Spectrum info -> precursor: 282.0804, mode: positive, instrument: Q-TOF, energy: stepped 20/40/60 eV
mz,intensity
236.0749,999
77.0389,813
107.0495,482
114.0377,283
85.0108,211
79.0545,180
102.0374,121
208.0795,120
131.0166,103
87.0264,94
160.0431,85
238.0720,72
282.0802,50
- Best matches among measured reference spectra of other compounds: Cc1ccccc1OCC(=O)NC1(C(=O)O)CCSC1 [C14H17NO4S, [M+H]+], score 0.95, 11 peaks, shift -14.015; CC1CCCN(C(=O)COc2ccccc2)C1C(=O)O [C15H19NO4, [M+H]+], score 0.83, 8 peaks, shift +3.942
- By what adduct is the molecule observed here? [M+H]+
- Neutral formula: C13H15NO4S
- Which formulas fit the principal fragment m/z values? 236.0749 C12H14NO2S+; 208.0795 C11H14NOS+; 114.0377 C5H8NS+; 107.0495 C7H7O+; 102.0374 C4H8NS+; 85.0108 C4H5S+; 79.0545 C6H7+; 77.0389 C6H5+
- Losses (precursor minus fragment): CH2O2 (formic acid (or H2O + CO)) to 236.0749
- Key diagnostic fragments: 77.0389 = phenyl
- Functional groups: carboxylic acid, amide, thioether, benzene ring
- SMILES: O=C(COc1ccccc1)NC1(C(=O)O)CCSC1
